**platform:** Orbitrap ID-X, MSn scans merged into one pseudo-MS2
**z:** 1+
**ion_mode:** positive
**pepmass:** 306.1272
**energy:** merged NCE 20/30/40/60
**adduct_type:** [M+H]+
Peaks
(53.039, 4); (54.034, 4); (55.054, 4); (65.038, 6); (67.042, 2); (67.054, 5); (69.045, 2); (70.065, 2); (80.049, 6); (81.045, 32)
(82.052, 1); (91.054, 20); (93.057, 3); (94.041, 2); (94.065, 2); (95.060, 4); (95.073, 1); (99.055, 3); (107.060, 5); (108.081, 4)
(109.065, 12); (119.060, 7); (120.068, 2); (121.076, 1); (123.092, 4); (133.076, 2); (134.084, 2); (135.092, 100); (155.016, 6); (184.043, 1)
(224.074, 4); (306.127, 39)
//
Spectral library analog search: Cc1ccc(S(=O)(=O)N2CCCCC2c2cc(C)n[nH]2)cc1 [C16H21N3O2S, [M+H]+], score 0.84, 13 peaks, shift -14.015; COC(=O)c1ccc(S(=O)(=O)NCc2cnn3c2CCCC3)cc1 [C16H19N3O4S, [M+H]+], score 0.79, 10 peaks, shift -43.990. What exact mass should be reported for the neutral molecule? 305.1198. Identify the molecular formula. C15H19N3O2S. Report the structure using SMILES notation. Cc1cccc(S(=O)(=O)N2CCCCC2c2ccn[nH]2)c1.
